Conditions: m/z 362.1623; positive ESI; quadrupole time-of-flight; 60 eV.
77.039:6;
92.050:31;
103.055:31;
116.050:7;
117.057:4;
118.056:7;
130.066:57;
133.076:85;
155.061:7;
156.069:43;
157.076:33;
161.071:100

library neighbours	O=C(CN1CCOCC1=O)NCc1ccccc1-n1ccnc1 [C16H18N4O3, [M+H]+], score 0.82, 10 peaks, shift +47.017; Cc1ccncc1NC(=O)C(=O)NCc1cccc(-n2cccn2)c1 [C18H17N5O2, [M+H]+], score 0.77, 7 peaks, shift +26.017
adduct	[M+H]+
formula	C20H19N5O2
fragments	161.071 C9H9N2O+; 157.076 C10H9N2+; 156.069 C10H8N2+; 155.061 C10H7N2+; 133.076 C8H9N2+; 130.066 C9H8N+; 116.050 C8H6N+; 77.039 C6H5+
rdbe	14
smiles	Cn1c(=O)n(CC(=O)NCc2ccccc2-n2ccnc2)c2ccccc21
